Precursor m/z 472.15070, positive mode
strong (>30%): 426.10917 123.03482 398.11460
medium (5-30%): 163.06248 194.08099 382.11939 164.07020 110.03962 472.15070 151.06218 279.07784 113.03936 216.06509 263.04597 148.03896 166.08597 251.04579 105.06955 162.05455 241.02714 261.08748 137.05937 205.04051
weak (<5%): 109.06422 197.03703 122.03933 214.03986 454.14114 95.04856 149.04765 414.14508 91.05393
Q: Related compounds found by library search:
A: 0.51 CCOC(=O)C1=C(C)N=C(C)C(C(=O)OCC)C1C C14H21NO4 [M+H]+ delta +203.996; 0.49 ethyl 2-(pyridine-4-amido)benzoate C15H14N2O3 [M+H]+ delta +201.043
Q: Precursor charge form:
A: [M+H]+
Q: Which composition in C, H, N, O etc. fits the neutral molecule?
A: C23H22FN3O7
Q: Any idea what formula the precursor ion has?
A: C23H23FN3O7+
Q: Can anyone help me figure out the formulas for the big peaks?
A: 426.10917 C21H17FN3O6+; 398.11460 C20H17FN3O5+; 163.06248 C9H9NO2+
Q: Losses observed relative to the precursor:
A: C2H6O (ethanol) to 426.10917
Q: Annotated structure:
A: CCOC(=O)c1nn(-c2ccc(F)cc2)c(=O)cc1OCC(=O)Nc1ccc(OC)cc1OC
Q: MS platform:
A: Orbitrap ID-X
Q: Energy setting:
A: merged NCE 20/30/60
